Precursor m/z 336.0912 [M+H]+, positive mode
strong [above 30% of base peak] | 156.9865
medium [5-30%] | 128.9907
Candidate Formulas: C16H15ClFN3O2 (+0.7 ppm), C17H19ClNO2P (-0.8 ppm), C9H14FN7O4S (+8.1 ppm), C7H16F3N7OS2 (+8.8 ppm), C13H19ClFN3O2S (-9.3 ppm); 75 CHNOPSFCl formulas within 10 ppm
Formula: C16H15ClFN3O2
Smiles: o1nc(C2CC2)nc1C1CCN(C(=O)c2ccc(Cl)c(F)c2)C1
Instrument: Bruker timsTOF Pro 2
Collision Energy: 40 eV
Ccs: 175.4
